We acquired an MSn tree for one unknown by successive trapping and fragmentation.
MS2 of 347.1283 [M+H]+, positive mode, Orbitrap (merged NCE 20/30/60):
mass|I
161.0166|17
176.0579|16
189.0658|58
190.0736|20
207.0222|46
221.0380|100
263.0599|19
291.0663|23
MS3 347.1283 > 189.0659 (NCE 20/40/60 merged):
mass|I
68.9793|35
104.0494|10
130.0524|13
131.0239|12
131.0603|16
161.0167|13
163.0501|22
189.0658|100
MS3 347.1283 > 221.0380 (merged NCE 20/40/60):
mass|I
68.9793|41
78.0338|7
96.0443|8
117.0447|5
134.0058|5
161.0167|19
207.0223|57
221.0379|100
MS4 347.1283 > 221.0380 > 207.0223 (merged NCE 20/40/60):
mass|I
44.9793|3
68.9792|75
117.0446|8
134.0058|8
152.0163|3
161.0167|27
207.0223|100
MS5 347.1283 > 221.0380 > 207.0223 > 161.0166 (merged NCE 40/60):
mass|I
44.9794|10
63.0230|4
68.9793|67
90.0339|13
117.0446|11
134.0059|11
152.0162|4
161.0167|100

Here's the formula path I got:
C15H19N6O2S+ -(C5H10N4S)-> C10H9N2O2+
C15H19N6O2S+ -(C5H10N4)-> C10H9N2O2S+ -(CH2)-> C9H7N2O2S+ -(CH2O2)-> C8H5N2S+
What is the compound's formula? C15H18N6O2S
Give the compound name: methyl 2-{[(1-tert-butyl-1H-1,2,3,4-tetrazol-5-yl)sulfanyl]methyl}imidazo[1,2-a]pyridine-8-carboxylate
Putative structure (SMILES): COC(=O)c1cccn2cc(CSc3nnnn3C(C)(C)C)nc12
